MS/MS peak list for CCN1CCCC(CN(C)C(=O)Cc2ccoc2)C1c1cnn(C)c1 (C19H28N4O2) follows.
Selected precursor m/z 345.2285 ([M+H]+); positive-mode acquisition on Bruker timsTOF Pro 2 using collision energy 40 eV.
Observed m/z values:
intense (30-100%) | 95.061 [C5H7N2+], 135.092 [C8H11N2+]
moderate (5-30%) | 94.066 [C6H8N+], 108.081 [C7H10N+], 110.097 [C7H12N+], 120.069 [C7H8N2+], 124.113 [C8H14N+], 149.108 [C9H13N2+], 161.108 [C10H13N2+], 163.124 [C10H15N2+], 192.150 [C11H18N3+], 206.166 [C12H20N3+], 272.177 [C16H22N3O+]
faint (0-5%) | 72.082 [C4H10N+], 79.055 [C6H7+], 81.034 [C5H5O+], 93.045 [C5H5N2+], 106.066 [C7H8N+], 107.073 [C7H9N+], 133.077 [C8H9N2+]
Ion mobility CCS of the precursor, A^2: 180.8
